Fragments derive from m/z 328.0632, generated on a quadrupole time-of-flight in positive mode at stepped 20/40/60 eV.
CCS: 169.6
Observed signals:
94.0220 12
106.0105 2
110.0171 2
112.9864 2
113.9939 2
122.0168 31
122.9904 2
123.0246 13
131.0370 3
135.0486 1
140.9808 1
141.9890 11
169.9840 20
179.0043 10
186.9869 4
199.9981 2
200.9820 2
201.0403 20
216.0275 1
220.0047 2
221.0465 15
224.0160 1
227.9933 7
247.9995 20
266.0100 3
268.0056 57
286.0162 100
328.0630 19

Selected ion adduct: [M+H]+
Neutral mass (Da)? 327.0552
Assign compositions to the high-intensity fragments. 286.0162 C9H8F4NO3S+, 268.0056 C9H6F4NO2S+, 186.9869 C7H4FO3S+
Molecular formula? C12H13F4NO3S
Structural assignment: CC(C)S(=O)(=O)c1ccc(F)c(C(=O)NCC(F)(F)F)c1
